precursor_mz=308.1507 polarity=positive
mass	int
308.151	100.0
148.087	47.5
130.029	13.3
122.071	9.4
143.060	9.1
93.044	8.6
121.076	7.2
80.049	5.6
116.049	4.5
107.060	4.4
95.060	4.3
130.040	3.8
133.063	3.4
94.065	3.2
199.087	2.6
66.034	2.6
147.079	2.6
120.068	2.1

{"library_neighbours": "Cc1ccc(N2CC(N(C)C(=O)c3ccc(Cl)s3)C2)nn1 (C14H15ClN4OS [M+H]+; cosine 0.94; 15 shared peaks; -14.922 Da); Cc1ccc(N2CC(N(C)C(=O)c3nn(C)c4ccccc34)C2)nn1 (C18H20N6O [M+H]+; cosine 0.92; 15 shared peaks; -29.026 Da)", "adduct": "[M+H]+", "formula": "C17H17N5O", "fragments": "148.087 C8H10N3+, 130.029 C8H4NO+, 122.071 C6H8N3+", "smiles": "Cc1ccc(N2CC(N(C)C(=O)c3ccc(C#N)cc3)C2)nn1", "instrument": "Orbitrap ID-X", "collision_energy": "NCE 20/30/45/60 merged"}
